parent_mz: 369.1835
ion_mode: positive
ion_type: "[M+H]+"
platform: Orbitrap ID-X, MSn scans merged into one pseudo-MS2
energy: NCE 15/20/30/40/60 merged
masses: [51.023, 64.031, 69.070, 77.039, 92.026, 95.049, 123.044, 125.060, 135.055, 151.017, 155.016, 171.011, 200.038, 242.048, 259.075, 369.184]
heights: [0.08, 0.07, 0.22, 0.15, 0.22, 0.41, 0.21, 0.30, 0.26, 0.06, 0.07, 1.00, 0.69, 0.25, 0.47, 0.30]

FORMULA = C18H28N2O4S
FRAGMENTS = 259.075 C10H15N2O4S+, 242.048 C10H12NO4S+, 200.038 C8H10NO3S+, 171.011 C7H7O3S+, 95.049 C6H7O+
GROUPS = amide; methoxy; sulfonamide; benzene ring; long alkyl chain
SMILES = C1CCCCCC(NC(=O)CCNS(=O)(=O)c2ccc(OC)cc2)C1
